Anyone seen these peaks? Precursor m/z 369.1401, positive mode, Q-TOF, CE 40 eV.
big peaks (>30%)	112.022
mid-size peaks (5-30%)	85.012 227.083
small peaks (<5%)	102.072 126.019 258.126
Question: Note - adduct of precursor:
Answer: [M+H]+
Question: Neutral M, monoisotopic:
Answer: 368.1318
Question: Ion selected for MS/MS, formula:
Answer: C16H22FN4O3S+
Question: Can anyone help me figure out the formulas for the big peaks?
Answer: 227.083 C10H12FN2O3+
Question: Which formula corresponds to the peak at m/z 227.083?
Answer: C10H12FN2O3+
Question: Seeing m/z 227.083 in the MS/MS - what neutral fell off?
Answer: C6H10N2S
Question: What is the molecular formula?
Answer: C16H21FN4O3S
Question: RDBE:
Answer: 8
Question: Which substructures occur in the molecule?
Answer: amide, methoxy, tertiary amine, pyrrolidine, thiazole
Question: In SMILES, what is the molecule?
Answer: COc1cc(C(=O)N(C)CC2CC(F)CN2Cc2scnc2C)on1
